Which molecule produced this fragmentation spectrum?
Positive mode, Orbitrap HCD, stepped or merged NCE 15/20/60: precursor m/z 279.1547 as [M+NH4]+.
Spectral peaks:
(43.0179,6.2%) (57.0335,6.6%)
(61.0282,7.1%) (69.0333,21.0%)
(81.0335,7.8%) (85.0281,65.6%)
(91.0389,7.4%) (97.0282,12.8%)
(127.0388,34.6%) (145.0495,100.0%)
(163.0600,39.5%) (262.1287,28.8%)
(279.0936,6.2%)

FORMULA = C11H19NO6
SMILES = CC(C#N)C(C)OC1OC(CO)C(O)C(O)C1O
